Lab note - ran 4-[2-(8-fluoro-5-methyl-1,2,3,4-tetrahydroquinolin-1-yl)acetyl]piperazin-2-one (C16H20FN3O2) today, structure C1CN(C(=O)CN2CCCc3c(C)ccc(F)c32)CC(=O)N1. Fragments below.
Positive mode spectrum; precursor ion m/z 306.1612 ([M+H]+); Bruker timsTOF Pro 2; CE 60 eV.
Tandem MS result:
peak_mz,RA,label
103.056,46,
109.046,51,C7H6F+
115.055,37,
123.061,207,C8H8F+
130.066,55,
135.049,705,C8H6FN+
143.073,38,C10H9N+
148.057,442,C9H7FN+
149.064,240,C9H8FN+
150.072,329,C9H9FN+
158.097,147,
162.072,1000,C10H9FN+
163.079,639,C10H10FN+
164.087,290,C10H11FN+
176.087,34,C11H11FN+
178.104,431,C11H13FN+
